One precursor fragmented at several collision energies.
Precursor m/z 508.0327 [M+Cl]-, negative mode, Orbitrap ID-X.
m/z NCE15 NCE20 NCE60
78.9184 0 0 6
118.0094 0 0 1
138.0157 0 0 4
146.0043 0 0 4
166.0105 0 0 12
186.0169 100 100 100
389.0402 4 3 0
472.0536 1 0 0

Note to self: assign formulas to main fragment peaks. 186.0169 C8H3F3NO-; 166.0105 C8H2F2NO-. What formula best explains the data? C20H13F6N3O2S. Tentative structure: CC(C#N)(COc1cc(C#N)ccc1C(F)(F)F)NC(=O)c1ccc(SC(F)(F)F)cc1. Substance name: Monepantel.
